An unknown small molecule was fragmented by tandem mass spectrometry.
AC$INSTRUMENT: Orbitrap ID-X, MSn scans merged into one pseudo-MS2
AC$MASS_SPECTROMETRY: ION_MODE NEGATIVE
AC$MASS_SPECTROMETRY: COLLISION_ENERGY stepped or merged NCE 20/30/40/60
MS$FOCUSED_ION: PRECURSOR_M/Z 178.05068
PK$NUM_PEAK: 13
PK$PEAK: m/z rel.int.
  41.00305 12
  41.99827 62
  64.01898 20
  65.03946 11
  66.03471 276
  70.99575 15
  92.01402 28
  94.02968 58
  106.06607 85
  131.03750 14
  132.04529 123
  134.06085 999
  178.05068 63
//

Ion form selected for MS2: [M-H]-. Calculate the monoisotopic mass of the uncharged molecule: 179.0582. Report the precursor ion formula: C9H8NO3-. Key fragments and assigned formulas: 134.06085 C8H8NO-; 132.04529 C8H6NO-; 66.03471 C4H4N-. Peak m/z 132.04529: C8H6NO-. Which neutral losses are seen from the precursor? CO2 (carbon dioxide) to 134.06085, CH2O2 (formic acid (or H2O + CO)) to 132.04529. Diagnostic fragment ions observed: 41.99827 = cyanate. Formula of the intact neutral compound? C9H9NO3. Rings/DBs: 6. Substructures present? carboxylic acid; pyridine. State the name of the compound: 6-cyclopropyl-2-oxo-1,2-dihydropyridine-4-carboxylic acid. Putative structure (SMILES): c1c(C(=O)O)cc(C2CC2)[nH]c1=O.
